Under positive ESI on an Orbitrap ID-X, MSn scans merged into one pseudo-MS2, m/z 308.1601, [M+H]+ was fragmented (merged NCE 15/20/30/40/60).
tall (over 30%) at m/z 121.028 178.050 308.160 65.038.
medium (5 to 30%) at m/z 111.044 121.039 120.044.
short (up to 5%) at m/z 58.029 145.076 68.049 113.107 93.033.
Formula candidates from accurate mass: C15H21N3O4 (-1.2 ppm), C9H22N7O3P (+2.1 ppm), C10H21F4N3O3 (+3.0 ppm); 9 CHNOPSFCl formulas within 5 ppm. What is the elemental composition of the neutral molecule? C15H21N3O4. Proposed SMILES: CN(C)C1CN(C(=O)c2ccc(OCC(N)=O)cc2)CC1O.
